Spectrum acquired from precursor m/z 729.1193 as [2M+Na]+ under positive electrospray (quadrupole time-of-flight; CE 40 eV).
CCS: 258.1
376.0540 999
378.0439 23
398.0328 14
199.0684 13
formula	C15H13F2N3O3S
